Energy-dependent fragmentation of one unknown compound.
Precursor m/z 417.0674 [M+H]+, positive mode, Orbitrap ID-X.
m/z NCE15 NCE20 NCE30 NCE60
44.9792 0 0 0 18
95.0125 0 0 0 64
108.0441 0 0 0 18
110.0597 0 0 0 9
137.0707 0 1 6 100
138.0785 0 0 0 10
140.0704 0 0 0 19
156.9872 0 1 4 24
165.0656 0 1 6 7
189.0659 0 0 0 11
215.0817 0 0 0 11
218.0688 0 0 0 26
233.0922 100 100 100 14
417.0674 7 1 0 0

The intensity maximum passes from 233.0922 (C12H13N2O3+) at low energy to 137.0707 (C7H9N2O+) at high energy.
{"fragments": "233.0922 C12H13N2O3+, 218.0688 C11H10N2O3+, 215.0817 C12H11N2O2+, 189.0659 C10H9N2O2+, 156.9872 C7H6ClS+, 138.0785 C7H10N2O+, 137.0707 C7H9N2O+, 95.0125 C5H3O2+", "formula": "C20H17ClN2O4S", "smiles": "COc1ccc(NC(=O)c2ccco2)cc1NC(=O)CSc1ccc(Cl)cc1"}
